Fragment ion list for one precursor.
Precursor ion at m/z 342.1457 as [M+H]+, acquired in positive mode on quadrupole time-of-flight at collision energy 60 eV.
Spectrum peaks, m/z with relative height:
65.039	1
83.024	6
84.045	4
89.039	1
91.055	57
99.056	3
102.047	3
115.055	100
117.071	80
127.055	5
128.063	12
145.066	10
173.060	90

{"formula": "C18H19N3O4", "smiles": "Cc1nnc(C2CN(C(=O)c3oc4c(C)cccc4c3C)CCO2)o1"}
